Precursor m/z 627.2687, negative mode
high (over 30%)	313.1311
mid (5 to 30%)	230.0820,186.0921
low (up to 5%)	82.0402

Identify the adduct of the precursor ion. [2M-H]-
Monoisotopic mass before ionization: 314.1379
What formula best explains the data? C16H18N4O3
What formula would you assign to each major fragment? 313.1311 C16H17N4O3-; 230.0820 C13H12NO3-; 186.0921 C12H12NO-
Proposed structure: Cn1nncc1C(=O)NCC1CCCc2ccc(C(=O)O)cc21
Instrument: Bruker timsTOF Pro 2
Which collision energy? stepped 20/40/60 eV
CCS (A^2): 262.3
